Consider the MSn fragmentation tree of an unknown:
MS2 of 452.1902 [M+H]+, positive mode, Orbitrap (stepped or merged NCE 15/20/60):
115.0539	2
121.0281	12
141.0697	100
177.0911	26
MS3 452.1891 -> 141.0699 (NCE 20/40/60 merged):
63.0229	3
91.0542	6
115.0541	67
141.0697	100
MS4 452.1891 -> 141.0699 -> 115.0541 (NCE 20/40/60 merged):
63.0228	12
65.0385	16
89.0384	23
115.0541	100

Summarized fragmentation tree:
C26H30NO4S+ -(C15H21NO4S)-> C11H9+ -(C2H2)-> C9H7+
Chemical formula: C26H29NO4S. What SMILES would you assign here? CC(C)COc1ccc(C(=O)N(Cc2cccc3ccccc23)C2CCS(=O)(=O)C2)cc1.
